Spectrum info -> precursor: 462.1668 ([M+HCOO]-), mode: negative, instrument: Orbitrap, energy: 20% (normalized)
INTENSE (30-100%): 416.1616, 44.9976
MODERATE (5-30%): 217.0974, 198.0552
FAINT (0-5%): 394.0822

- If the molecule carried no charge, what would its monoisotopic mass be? 417.1689
- Can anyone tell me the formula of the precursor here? C25H24N3O6-
- Write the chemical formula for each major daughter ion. 416.1616 C24H22N3O4-; 217.0974 C12H13N2O2-; 198.0552 C12H8NO2-
- m/z 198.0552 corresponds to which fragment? C12H8NO2-
- What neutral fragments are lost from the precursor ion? CH2O2 (formic acid from the adduct) to 416.1616
- Deduce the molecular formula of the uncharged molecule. C24H23N3O4
- Calc. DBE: 15
- Which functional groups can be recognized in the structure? amide; methoxy; benzene ring; furan; pyrazole
- Canonical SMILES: COc1ccc(OC)c(-c2cc(C(=O)NCc3ccc(-c4ccoc4)cc3)n(C)n2)c1
